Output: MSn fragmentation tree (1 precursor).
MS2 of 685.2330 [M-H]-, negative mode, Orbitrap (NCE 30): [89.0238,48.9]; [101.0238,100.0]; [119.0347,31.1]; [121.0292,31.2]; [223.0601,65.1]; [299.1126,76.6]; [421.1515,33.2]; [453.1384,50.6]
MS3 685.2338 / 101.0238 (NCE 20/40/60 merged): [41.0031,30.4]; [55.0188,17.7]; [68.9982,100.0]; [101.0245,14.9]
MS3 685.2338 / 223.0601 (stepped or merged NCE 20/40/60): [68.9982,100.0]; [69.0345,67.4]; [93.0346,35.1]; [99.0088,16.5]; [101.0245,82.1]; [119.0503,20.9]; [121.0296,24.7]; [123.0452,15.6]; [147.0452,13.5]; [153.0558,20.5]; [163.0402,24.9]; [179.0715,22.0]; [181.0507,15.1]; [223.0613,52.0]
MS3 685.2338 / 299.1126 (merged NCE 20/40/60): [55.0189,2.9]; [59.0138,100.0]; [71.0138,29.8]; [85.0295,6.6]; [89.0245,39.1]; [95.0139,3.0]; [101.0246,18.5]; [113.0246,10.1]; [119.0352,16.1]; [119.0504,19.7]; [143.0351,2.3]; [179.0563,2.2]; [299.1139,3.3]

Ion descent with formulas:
C31H41O17-, minus C27H36O14 gives C4H5O3-
C31H41O17-, minus C20H30O12 gives C11H11O5-
C31H41O17-, minus C17H22O10 gives C14H19O7-
FORMULA	C31H42O17
CLASS	Lipids and lipid-like molecules > Saccharolipids
NP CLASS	Terpenoids / Monoterpenoids
SMILES	CC=C1C(OC2OC(CO)C(O)C(O)C2O)OC=C(C(=O)OC)C1CC(=O)OCC1OC(OCCc2ccc(O)cc2)C(O)C(O)C1O
NAME	Nuezhenide
